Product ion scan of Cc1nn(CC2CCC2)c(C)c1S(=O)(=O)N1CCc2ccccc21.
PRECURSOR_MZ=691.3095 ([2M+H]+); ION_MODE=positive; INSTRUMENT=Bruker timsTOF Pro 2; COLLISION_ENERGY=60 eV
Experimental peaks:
> 30 %: m/z 118.0661 [C8H8N+] 119.0738 [C8H9N+] 161.0383 164.1318 [C10H16N2+] 278.0959 [C13H16N3O2S+] 346.1584 [C18H24N3O2S+]
5–30 %: m/z 143.0279 [C5H7N2OS+] 229.1008 [C10H17N2O2S+]
≤ 5 %: m/z 96.0691 [C5H8N2+] 97.0748 [C5H9N2+] 109.0756 [C6H9N2+] 211.0901 [C10H15N2OS+] 227.0825 242.0745 [C13H12N3S+]
Collision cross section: 262.1
